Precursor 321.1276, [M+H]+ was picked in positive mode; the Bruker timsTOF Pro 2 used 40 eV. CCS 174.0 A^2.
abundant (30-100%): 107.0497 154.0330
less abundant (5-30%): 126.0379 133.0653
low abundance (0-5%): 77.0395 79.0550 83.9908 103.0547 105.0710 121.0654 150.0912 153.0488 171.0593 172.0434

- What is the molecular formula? C16H20N2O3S
- In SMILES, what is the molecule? CC(C)c1nc(C(=O)NC(CO)Cc2ccc(O)cc2)cs1
- Identify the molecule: N-[(2S)-1-hydroxy-3-(4-hydroxyphenyl)propan-2-yl]-2-(propan-2-yl)-1,3-thiazole-4-carboxamide
